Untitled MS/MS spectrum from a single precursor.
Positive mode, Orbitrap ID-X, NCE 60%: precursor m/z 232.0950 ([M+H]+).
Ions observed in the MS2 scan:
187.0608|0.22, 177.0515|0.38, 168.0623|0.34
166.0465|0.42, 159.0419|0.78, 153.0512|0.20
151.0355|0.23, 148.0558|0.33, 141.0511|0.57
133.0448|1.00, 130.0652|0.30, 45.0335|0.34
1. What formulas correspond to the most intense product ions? 177.0515 C11H7F2+, 168.0623 C9H8F2N+, 166.0465 C9H6F2N+, 159.0419 C8H6F3+, 148.0558 C9H7FN+, 141.0511 C8H7F2+, 133.0448 C9H6F+, 45.0335 C2H5O+
2. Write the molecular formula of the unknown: C11H12F3NO
3. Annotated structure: FC(F)(F)c1cccc(C2CNCCO2)c1
4. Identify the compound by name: Flumexadol
